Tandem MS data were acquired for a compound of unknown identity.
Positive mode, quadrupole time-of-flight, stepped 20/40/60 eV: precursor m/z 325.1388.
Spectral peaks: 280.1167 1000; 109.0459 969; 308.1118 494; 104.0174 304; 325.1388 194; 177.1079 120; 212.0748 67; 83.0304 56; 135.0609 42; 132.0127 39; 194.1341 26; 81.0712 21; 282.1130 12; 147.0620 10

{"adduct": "[M+H]+", "precursor_ion": "C16H22FN2O2S+", "diagnostic_ions": "109.0459 = fluorobenzyl", "formula": "C16H21FN2O2S", "groups": "amide; thioether; benzene ring; aryl fluoride", "smiles": "NC(=O)CSCC(=O)NCC1(c2ccc(F)cc2)CCCC1", "name": "2-[(carbamoylmethyl)sulfanyl]-N-{[1-(4-fluorophenyl)cyclopentyl]methyl}acetamide"}
